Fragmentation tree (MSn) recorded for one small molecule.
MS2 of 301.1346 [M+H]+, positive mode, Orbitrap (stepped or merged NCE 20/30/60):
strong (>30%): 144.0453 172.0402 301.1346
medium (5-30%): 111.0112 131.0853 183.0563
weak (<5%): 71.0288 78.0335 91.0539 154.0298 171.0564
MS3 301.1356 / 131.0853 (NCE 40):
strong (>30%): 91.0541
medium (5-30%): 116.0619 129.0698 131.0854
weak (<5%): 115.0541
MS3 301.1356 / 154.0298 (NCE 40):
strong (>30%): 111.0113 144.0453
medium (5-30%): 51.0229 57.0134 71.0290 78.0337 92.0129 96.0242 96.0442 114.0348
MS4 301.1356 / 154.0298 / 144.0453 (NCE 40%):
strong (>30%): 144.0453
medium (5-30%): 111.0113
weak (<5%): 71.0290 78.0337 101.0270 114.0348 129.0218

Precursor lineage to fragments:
C17H18FN2O2+, minus C7H7FN2O2 gives C10H11+
C17H18FN2O2+, minus C10H13N gives C7H5FNO2+
Top-ranked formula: C17H17FN2O2. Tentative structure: COc1cnc(C(=O)N2CCC(c3ccccc3)C2)c(F)c1. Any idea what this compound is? 3-fluoro-5-methoxy-2-(3-phenylpyrrolidine-1-carbonyl)pyridine.
